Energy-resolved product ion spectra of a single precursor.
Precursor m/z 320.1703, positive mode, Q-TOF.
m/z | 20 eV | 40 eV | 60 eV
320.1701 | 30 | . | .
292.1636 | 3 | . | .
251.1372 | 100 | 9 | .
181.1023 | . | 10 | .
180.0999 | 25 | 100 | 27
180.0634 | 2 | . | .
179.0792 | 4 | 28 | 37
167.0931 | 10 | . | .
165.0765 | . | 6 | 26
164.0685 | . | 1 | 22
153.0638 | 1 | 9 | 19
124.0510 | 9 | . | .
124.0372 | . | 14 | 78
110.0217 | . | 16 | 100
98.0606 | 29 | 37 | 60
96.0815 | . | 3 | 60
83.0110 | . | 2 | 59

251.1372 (C11H18F3N2O+) rules the low-energy spectrum, and 110.0217 (C3H3F3N+) rules the high-energy one.
ADDUCT	[M+H]+
FRAGMENTS	251.1372 C11H18F3N2O+, 180.0999 C8H13F3N+, 179.0792 C7H10F3N2+, 167.0931 C7H11N4O+, 165.0765 C7H9N4O+, 164.0685 C7H9F3N+, 153.0638 C5H8F3N2+, 124.0372 C4H5F3N+
FORMULA	C13H20F3N5O
SMILES	CC1(C)CN(CC(F)(F)F)CCN1C(=O)CCn1ccnn1
